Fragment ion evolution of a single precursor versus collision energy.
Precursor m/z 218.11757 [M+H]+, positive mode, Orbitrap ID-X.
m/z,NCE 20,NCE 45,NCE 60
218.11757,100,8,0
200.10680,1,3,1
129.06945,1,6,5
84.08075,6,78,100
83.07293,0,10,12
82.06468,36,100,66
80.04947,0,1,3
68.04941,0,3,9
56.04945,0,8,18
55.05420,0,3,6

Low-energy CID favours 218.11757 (C13H16NO2+), whereas high-energy CID favours 84.08075 (C5H10N+).
Main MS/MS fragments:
84.08075 C5H10N+, 83.07293 C5H9N+, 82.06468 C5H8N+, 56.04945 C3H6N+
Proposed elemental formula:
C13H15NO2
Structure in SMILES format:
O=C1C=C2C=CC3CC2(O1)C1CCCCN31
